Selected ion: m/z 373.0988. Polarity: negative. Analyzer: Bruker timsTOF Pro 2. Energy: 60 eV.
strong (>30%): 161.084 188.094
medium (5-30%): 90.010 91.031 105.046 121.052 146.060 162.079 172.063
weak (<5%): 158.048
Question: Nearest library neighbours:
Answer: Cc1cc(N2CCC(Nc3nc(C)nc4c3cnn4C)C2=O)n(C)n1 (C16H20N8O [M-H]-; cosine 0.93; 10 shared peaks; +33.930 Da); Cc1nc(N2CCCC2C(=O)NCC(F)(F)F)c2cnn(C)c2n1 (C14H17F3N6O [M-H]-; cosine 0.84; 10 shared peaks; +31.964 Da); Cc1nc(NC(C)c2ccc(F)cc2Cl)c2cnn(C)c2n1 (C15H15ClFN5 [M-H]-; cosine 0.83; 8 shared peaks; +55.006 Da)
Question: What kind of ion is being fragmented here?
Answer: [M-H]-
Question: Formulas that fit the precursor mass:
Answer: C17H16ClFN6O (+0.7 ppm), C17H24ClFN2S2 (+2.0 ppm), C20H15ClN6 (+3.8 ppm); 140 CHNOPSFCl formulas within 10 ppm
Question: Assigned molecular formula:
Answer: C17H16ClFN6O
Question: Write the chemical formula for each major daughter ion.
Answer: 188.094 C9H10N5-; 172.063 C8H6N5-; 162.079 C7H8N5-; 161.084 C8H9N4-; 146.060 C9H8NO-
Question: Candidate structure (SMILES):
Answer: c1(N2CCC(Nc3nc(C)nc4c3cnn4C)C2=O)ccc(F)c(Cl)c1
